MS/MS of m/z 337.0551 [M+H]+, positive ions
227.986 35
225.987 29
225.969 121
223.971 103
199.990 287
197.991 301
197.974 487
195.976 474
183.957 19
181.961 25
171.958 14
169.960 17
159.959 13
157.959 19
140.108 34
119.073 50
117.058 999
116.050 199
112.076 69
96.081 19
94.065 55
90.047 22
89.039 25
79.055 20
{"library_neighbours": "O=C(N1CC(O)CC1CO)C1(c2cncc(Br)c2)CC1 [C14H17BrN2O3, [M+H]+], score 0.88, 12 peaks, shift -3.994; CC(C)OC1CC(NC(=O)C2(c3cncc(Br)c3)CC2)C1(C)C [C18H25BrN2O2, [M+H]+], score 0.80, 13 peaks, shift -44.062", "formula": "C15H17BrN2O2", "fragments": "223.971 C9H7BrNO+; 197.991 C8H9BrN+; 195.976 C8H7BrN+; 119.073 C8H9N+; 117.058 C8H7N+; 116.050 C8H6N+; 112.076 C6H10NO+; 94.065 C6H8N+", "groups": "amide; alcohol; pyridine; pyrrolidine; aryl bromide", "smiles": "O=C(N1CC(O)C2(CC2)C1)C1(c2cncc(Br)c2)CC1", "instrument": "Bruker timsTOF Pro 2", "collision_energy": "40 eV", "ccs": "172.8"}
